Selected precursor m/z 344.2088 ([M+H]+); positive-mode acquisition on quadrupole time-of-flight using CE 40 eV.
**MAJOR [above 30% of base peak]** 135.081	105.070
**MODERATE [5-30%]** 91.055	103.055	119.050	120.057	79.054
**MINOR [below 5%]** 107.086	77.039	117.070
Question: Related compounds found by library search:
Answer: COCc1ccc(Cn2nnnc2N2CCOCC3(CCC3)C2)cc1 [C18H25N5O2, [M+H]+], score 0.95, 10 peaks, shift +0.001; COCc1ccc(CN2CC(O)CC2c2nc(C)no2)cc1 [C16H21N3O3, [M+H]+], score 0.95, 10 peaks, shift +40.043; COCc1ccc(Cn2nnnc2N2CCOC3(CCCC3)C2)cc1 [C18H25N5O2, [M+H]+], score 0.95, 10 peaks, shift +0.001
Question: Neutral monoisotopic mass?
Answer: 343.2008
Question: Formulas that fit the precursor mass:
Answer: C18H25N5O2 (+2.0 ppm), C16H30N3O3P (-2.8 ppm), C17H30ClN3O2 (-3.3 ppm), C15H29N5O2S (-7.8 ppm); 29 CHNOPSFCl formulas within 10 ppm
Question: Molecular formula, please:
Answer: C18H25N5O2
Question: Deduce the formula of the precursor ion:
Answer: C18H26N5O2+
Question: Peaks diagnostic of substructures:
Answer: 91.055 = benzyl/tropylium, 77.039 = phenyl
Question: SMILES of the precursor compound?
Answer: COCc1ccc(Cn2nnnc2N2CC(C)OC3(CCC3)C2)cc1
